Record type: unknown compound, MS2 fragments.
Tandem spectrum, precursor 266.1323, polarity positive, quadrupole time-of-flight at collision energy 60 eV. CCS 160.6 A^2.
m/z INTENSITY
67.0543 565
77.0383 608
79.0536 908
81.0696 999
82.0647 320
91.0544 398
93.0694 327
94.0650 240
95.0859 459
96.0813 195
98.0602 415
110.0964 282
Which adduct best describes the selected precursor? [M+H]+. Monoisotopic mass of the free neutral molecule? 265.1249. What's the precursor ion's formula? C13H20N3OS+. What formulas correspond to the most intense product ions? 95.0859 C7H11+, 81.0696 C6H9+, 79.0536 C6H7+, 77.0383 C6H5+, 67.0543 C5H7+. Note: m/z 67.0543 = C5H7+. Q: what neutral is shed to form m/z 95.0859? C6H9N3OS. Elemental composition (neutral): C13H19N3OS. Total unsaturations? 6. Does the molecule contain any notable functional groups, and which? amide; piperidine. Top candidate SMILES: CC1CCN(C(=O)c2cnns2)C2CCCCC12.
